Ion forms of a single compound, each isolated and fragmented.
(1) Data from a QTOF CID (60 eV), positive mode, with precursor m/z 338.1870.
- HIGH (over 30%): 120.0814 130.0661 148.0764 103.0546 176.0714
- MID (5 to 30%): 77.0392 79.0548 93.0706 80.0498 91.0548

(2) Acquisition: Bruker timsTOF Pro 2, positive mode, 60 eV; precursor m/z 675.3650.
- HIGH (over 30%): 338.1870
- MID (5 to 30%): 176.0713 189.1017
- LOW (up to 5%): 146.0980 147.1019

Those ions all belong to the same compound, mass 337.1797 from 338.1870 as [M+H]+; 337.1789 from 675.3650 as [2M+H]+.
formula: C20H23N3O2
fragments: from the [2M+H]+ precursor, 338.1870 C20H24N3O2+, 189.1017 C11H13N2O+, 176.0713 C10H10NO2+, 146.0980 C10H12N+
smiles: O=C(c1cc(=O)[nH]c2c1CCCC2)N1CCCC(c2ccccn2)C1
